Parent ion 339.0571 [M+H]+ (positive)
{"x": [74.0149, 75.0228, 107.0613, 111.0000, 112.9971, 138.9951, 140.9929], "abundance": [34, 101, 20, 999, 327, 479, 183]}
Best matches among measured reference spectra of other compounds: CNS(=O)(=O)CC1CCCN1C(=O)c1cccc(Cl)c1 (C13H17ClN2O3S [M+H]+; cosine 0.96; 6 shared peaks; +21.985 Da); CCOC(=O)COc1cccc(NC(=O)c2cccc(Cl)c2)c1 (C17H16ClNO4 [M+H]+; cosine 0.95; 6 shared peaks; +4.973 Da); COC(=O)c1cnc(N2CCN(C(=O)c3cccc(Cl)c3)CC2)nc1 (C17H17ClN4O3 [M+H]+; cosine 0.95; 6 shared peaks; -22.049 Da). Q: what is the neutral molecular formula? C15H15ClN2O3S. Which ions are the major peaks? 138.9951 C7H4ClO+, 111.0000 C6H4Cl+, 75.0228 C6H3+, 74.0149 C6H2+. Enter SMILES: CCS(=O)(=O)Nc1ccc(NC(=O)c2cccc(Cl)c2)cc1. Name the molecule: 3-chloro-N-(4-ethanesulfonamidophenyl)benzamide. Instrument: Bruker timsTOF Pro 2. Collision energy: 60 eV. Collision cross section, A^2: 185.7.
